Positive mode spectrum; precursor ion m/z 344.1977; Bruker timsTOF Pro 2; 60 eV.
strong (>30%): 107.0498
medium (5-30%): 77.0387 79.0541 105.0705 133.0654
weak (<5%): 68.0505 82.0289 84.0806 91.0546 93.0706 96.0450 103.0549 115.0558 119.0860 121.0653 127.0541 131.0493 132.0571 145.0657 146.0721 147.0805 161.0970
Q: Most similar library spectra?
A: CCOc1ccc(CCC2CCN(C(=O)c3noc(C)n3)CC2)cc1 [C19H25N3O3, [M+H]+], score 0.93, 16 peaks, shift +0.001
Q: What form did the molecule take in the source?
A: [M+H]+
Q: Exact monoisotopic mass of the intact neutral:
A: 343.1896
Q: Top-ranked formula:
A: C19H25N3O3
Q: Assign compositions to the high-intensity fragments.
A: 147.0805 C10H11O+, 133.0654 C9H9O+, 121.0653 C8H9O+, 107.0498 C7H7O+, 105.0705 C8H9+, 91.0546 C7H7+, 79.0541 C6H7+, 77.0387 C6H5+
Q: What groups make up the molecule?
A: phenol; urea; benzene ring; piperidine
Q: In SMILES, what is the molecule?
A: Cc1cc(CNC(=O)N2CCC(CCc3ccc(O)cc3)CC2)on1
